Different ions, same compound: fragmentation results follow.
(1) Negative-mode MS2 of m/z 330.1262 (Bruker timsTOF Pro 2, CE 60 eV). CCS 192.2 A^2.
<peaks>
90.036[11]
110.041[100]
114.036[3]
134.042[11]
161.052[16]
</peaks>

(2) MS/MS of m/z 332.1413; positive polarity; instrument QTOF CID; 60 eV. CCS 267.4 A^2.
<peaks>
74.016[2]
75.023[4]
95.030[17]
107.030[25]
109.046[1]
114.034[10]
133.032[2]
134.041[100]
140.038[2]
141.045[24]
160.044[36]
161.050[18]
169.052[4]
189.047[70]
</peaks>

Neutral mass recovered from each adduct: 331.1335 from 330.1262 as [M-H]-, 331.1340 from 332.1413 as [M+H]+.
- Proposed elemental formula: C17H18FN3O3
- Major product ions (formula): from the [M-H]- precursor, 161.052 C9H6FN2-
- Structure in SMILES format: CC1CC(C(=O)O)CCN1C(=O)c1ccn(-c2ccc(F)cc2)n1
